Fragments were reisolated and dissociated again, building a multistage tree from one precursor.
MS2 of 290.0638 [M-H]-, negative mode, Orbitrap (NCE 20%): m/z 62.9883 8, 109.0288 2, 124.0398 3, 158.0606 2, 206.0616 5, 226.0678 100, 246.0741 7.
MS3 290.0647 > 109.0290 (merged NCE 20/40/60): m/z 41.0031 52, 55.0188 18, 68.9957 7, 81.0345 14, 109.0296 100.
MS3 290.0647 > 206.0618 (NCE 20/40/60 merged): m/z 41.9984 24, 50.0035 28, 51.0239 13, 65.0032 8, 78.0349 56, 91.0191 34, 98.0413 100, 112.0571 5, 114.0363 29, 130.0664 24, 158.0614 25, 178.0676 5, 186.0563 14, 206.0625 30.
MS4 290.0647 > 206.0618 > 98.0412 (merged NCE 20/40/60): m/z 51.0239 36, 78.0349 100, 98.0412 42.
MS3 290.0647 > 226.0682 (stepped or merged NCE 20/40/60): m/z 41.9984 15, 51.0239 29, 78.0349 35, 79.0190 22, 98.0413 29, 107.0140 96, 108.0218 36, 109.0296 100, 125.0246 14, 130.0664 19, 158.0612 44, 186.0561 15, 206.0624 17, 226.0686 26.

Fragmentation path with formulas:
C12H11F3NO4- -(C6H6F3NO2)-> C6H5O2-
C12H11F3NO4- -(CH2F2O2)-> C11H9FNO2-
C12H11F3NO4- -(CHFO2)-> C11H10F2NO2-
FORMULA	C12H12F3NO4
NAME	1-(5-methylfuran-2-carbonyl)-3-(trifluoromethyl)pyrrolidine-3-carboxylic acid
SMILES	Cc1ccc(C(=O)N2CCC(C(=O)O)(C(F)(F)F)C2)o1
